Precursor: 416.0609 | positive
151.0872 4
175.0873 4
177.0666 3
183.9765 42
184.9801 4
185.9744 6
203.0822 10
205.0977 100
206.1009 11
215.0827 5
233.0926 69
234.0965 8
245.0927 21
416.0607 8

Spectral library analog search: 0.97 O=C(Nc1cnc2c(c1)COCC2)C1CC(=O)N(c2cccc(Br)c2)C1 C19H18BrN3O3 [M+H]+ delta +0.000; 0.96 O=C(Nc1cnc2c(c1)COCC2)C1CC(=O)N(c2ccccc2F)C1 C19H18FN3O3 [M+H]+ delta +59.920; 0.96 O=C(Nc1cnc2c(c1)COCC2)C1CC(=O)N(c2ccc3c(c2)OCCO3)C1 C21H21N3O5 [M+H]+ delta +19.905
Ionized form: [M+H]+
Molecular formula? C19H18BrN3O3
What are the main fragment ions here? 245.0927 C13H13N2O3+; 233.0926 C12H13N2O3+; 215.0827 C12H11N2O2+; 205.0977 C11H13N2O2+; 203.0822 C11H11N2O2+; 183.9765 C7H7BrN+; 175.0873 C10H11N2O+; 151.0872 C8H11N2O+
Propose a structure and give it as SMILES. c1(NC(=O)C2CC(=O)N(c3ccccc3Br)C2)cnc2c(c1)COCC2
Compound: 1-(2-bromophenyl)-5-oxo-N-{5H,7H,8H-pyrano[4,3-b]pyridin-3-yl}pyrrolidine-3-carboxamide
Which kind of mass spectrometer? Bruker timsTOF Pro 2
Energy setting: 40 eV
CCS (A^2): 190.8
